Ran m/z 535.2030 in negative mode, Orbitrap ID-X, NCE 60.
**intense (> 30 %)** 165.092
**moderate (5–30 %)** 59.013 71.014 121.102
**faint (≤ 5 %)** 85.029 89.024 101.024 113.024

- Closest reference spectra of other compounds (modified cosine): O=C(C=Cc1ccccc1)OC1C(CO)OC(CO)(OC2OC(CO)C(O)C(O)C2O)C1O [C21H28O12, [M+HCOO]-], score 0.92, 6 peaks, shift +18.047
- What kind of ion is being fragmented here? [M+HCOO]-
- Candidate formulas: C22H34O12 (-0.5 ppm), C18H39ClN4O5S2 (-0.5 ppm), C20H35F4N2O3PS (+1.2 ppm), C22H31ClN8OS (+3.7 ppm); 138 CHNOPSFCl formulas within 5 ppm
- Suggest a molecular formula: C22H34O12
- Formula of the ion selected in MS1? C23H35O14-
- Which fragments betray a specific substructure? 113.024 = hexuronic-acid or hexose ring fragment; 59.013 = acetate or sugar cross-ring ion
- Assign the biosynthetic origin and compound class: Terpenoids; Monoterpenoids
- Best-matching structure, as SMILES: CC1=C(C(=O)OC2OC(COC3OC(CO)C(O)C(O)C3O)C(O)C(O)C2O)C(C)(C)CC=C1
- Molecule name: jasminoside R
- Occurrence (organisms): Gardenia jasminoides
